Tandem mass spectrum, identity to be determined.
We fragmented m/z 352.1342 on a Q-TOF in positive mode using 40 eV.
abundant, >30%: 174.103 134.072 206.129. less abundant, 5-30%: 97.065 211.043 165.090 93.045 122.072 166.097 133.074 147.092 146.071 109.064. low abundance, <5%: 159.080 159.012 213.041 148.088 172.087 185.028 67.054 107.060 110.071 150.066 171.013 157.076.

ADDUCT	[M+H]+
PRECURSOR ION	C16H20ClFN5O+
FRAGMENTS	211.043 C10H9ClFN2+; 206.129 C11H16N3O+; 174.103 C10H12N3+; 166.097 C8H12N3O+; 134.072 C7H8N3+; 122.072 C6H8N3+; 97.065 C6H9O+; 93.045 C5H5N2+
FORMULA	C16H19ClFN5O
SMILES	c1(NCC2CC(OC)CN2c2cc(C)ncn2)ncc(Cl)cc1F
